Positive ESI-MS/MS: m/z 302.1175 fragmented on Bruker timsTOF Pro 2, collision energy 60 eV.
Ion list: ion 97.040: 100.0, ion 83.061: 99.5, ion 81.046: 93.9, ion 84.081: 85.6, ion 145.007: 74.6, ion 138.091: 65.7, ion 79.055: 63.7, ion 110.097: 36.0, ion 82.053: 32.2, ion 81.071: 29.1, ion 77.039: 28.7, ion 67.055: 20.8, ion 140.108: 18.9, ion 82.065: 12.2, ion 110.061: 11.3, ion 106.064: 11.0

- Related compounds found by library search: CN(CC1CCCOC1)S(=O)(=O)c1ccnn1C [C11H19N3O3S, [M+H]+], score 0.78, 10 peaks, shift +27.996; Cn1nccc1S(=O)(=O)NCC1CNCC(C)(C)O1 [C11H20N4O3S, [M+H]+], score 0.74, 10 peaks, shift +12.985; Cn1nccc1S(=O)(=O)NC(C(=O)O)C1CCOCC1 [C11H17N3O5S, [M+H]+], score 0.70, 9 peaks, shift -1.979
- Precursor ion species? [M+H]+
- What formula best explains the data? C12H19N3O4S
- Assigned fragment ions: 145.007 C4H5N2O2S+, 138.091 C8H12NO+, 84.081 C5H10N+, 83.061 C4H7N2+, 81.046 C4H5N2+
- Which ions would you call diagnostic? 84.081 = tetrahydropyridinium (piperidine type)
- Give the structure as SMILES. Cn1nccc1S(=O)(=O)N1CCCCC1CCC(=O)O
